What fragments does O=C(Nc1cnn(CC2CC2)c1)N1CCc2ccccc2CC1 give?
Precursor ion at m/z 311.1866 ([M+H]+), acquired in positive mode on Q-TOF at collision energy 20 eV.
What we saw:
110.035 4
122.036 4
131.086 5
148.113 45
164.082 73
174.092 22
202.160 3
257.140 95
269.140 3
311.186 100
